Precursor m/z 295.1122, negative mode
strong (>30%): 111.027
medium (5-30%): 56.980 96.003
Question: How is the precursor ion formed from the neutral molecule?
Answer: [M-H]-
Question: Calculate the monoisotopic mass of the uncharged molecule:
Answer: 296.1195
Question: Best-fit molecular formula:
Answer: C14H20N2O3S
Question: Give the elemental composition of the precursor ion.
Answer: C14H19N2O3S-
Question: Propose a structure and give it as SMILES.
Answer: CCc1ccc(C(=O)N2CCCN(CC(=O)O)CC2)s1
Question: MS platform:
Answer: Orbitrap ID-X
Question: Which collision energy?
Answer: 60% (normalized)
